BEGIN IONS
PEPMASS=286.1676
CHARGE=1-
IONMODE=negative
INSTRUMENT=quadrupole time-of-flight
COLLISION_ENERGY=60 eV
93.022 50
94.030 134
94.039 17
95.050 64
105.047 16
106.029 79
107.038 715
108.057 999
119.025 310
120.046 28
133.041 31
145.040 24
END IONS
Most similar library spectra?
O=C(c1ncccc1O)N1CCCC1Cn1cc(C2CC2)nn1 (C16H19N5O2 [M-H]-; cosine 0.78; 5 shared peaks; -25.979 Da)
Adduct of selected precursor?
[M-H]-
Formula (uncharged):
C15H21N5O
Which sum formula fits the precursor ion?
C15H20N5O-
2D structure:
COc1ccnc(CN2CCCCC2c2n[nH]c(C)n2)c1
